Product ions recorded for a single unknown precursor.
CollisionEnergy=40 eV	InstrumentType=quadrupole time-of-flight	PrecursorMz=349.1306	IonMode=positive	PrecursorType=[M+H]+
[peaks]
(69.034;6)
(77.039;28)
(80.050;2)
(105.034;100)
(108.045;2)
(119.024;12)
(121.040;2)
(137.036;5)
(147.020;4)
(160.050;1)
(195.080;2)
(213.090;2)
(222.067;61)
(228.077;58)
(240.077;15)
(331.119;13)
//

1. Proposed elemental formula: C19H16N4O3
2. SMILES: O=C(Nc1ccc(NC(=O)c2cc(C3CC3)on2)cn1)c1ccccc1
